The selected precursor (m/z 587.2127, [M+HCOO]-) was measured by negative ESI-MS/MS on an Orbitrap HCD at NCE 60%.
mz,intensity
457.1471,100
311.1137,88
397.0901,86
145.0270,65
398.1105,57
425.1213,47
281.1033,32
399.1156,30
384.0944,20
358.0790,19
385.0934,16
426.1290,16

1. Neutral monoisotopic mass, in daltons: 542.2141
2. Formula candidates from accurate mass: C28H29F3N4O4 (+0.8 ppm), C21H37F2N4O6PS (+1.0 ppm), C26H31F5N4OS (+1.1 ppm), C24H34ClF2N6O2P (+1.4 ppm), C23H38ClF2N2O6P (+3.9 ppm); 235 CHNOPSFCl formulas within 5 ppm
3. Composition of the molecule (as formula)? C28H29F3N4O4
4. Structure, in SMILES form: Cc1ncc(NC(=O)c2cccc(C(F)(F)F)c2)cc1-c1cnc(OC2CCOCC2)c(N2CCOCC2)c1
